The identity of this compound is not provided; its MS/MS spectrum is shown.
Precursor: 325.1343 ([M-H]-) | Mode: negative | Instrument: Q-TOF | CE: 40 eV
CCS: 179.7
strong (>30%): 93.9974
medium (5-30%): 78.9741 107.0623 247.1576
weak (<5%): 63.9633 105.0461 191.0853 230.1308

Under [M-H]-, neutral M equals 325.1343 + 1.0073 = 326.1416 Da.
formula_candidates=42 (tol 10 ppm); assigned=C14H22N4O3S; error=+1.0 ppm; rdbe=6
Which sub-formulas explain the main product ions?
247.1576 C13H19N4O-, loss of CH2O2S
230.1308 C13H16N3O-, loss of CH5NO2S
107.0623 C6H7N2-, loss of C8H14N2O3S
93.9974 CH4NO2S-, loss of C13H17N3O
78.9741 HNO2S-, loss of C14H20N3O
We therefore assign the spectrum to C1CCN(C(=O)c2n[nH]c3c2CCC3)C(CNS(C)(=O)=O)C1, a compound of formula C14H22N4O3S.
